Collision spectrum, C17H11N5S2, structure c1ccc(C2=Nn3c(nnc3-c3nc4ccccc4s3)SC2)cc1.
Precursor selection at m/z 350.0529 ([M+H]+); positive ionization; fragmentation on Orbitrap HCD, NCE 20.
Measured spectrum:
161.017 8
177.978 3
188.028 4
247.010 54
350.052 100
